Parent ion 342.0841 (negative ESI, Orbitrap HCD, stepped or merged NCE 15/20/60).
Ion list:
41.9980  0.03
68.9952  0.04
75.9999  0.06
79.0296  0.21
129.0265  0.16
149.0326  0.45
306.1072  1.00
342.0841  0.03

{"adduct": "[M+Cl]-", "formula": "C12H16F3N3O3", "fragments": "306.1072 C12H15F3N3O3-; 149.0326 C5H4F3N2-; 79.0296 C4H3N2-", "neutral_losses": "ClH (hydrogen chloride) to 306.1072", "smiles": "Cc1c(C(=O)NC2(CCO)CCOC2)n[nH]c1C(F)(F)F"}
